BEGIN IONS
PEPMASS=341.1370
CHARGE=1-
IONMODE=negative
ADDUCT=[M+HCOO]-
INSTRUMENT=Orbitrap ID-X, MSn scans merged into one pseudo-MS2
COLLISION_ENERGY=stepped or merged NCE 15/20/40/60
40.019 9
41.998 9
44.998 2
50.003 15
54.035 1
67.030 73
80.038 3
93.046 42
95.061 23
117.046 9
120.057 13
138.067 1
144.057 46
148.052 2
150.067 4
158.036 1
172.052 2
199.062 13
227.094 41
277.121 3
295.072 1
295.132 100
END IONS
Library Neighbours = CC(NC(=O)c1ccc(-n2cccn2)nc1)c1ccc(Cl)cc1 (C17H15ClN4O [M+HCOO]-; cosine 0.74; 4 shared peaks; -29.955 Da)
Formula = C15H16N6O
Fragments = 295.132 C15H15N6O-; 227.094 C12H11N4O-; 144.057 C8H6N3-; 93.046 C5H5N2-; 67.030 C3H3N2-
Neutral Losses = CH2O2 (formic acid from the adduct) to 295.132
Diagnostic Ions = 41.998 = cyanate
Groups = amide, pyridine, imidazole, pyrazole
Smiles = CCc1cc(C(=O)NCc2cccnc2-n2ccnc2)n[nH]1
